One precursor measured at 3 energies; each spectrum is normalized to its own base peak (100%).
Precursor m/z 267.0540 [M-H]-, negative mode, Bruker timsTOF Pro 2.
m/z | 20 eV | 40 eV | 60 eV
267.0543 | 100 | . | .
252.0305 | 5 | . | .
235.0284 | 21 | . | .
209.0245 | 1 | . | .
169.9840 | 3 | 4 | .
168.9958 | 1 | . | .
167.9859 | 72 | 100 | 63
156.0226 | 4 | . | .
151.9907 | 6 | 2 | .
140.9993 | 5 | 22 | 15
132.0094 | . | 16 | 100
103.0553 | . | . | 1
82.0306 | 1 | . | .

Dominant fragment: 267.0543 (C12H12ClN2O3-) at low energy, 132.0094 (C7H2NO2-) at high energy.
What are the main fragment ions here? 235.0284 C11H8ClN2O2-, 167.9859 C7H3ClNO2-, 132.0094 C7H2NO2-. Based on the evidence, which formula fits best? C12H13ClN2O3. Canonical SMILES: COc1ccc(Cl)cc1NC(=O)C1CCC(=O)N1. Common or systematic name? N-(5-chloro-2-methoxyphenyl)-5-oxopyrrolidine-2-carboxamide.
